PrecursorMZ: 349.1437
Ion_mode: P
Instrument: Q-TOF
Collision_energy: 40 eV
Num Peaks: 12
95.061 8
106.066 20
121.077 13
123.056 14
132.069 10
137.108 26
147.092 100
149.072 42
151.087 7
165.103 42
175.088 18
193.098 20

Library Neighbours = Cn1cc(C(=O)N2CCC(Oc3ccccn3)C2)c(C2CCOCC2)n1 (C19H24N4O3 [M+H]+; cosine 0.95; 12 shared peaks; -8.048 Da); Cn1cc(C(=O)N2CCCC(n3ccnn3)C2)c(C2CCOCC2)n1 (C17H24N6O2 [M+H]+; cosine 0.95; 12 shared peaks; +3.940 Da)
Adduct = [M+H]+
Candidate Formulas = C14H22ClFN4O3 (-0.1 ppm), C17H21ClN4O2 (+3.2 ppm), C11H26Cl2N4O4 (+9.5 ppm); 82 CHNOPSFCl formulas within 10 ppm
Formula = C17H21ClN4O2
Fragments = 165.103 C9H13N2O+, 149.072 C8H9N2O+, 147.092 C9H11N2+, 137.108 C8H13N2+, 132.069 C8H8N2+, 123.056 C6H7N2O+, 106.066 C7H8N+, 95.061 C5H7N2+
Smiles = CC(NC(=O)c1cn(C)nc1C1CCOCC1)c1ccc(Cl)cn1
